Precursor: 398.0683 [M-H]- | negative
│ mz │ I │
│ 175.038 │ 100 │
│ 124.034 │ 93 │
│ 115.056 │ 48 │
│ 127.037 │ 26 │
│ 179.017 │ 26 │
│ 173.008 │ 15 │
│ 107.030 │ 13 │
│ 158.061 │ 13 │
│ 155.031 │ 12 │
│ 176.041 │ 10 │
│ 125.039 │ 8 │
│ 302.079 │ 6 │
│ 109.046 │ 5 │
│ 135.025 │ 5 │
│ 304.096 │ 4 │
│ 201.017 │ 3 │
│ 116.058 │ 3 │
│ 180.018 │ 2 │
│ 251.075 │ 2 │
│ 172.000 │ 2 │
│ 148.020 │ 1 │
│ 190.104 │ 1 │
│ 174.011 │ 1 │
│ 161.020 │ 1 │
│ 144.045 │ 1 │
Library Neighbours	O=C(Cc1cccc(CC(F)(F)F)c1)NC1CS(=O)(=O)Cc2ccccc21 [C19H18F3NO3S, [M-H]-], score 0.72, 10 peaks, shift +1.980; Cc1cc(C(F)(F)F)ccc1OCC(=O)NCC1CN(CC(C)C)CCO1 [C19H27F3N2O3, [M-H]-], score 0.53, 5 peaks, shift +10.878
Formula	C18H16F3NO4S
Name	2-[4-(difluoromethoxy)-3-fluorophenyl]-N-(2,2-dioxo-3,4-dihydro-1H-2lambda6-benzothiopyran-4-yl)acetamide
Smiles	O=C(Cc1ccc(OC(F)F)c(F)c1)NC1CS(=O)(=O)Cc2ccccc21
Instrument	Bruker timsTOF Pro 2
Collision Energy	40 eV
Ccs	188.2
